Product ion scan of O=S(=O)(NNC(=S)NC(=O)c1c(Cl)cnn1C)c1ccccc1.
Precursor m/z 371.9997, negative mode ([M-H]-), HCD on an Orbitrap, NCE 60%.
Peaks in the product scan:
MZ=52.0185, ab=66
MZ=57.9749, ab=85
MZ=63.9617, ab=444
MZ=71.9780, ab=141
MZ=87.9728, ab=133
MZ=87.9950, ab=788
MZ=93.0336, ab=160
MZ=115.0058, ab=871
MZ=141.0004, ab=999
MZ=181.0062, ab=207
